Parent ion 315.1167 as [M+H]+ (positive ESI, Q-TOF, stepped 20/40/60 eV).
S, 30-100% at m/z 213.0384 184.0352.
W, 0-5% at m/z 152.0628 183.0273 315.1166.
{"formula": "C17H18N2O2S", "smiles": "c1ccc(Sc2ccccc2C(=O)NCCCC(N)=O)cc1"}
